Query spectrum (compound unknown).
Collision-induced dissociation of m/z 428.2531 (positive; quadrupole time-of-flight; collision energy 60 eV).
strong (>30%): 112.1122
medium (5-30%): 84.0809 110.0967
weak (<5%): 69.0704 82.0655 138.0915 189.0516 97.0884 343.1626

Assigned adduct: [M+H]+. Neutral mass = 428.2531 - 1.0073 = 427.2458 Da.
Filtering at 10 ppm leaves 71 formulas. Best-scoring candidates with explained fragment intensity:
C22H32F3N3O2 +2.7 ppm, 100%
C24H33N3O4 -3.0 ppm, 100%
C20H29N9O2 +3.3 ppm, 100%
C20H37N5OS2 +4.4 ppm, 100%
Peak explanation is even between C22H32F3N3O2 and C24H33N3O4. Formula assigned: C22H32F3N3O2 (+2.7 ppm, RDBE 7).
Peak-by-peak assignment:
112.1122 C7H14N+, loss of C15H19F3N2O2
110.0967 C7H12N+, loss of C15H21F3N2O2
84.0809 C5H10N+, loss of C17H23F3N2O2; tetrahydropyridinium (piperidine type)
69.0704 C5H9+, loss of C17H24F3N3O2
The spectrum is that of 1'-ethyl-N-{2-[4-(trifluoromethoxy)phenyl]ethyl}-[1,4'-bipiperidine]-4-carboxamide, C22H32F3N3O2, SMILES CCN1CCC(N2CCC(C(=O)NCCc3ccc(OC(F)(F)F)cc3)CC2)CC1.
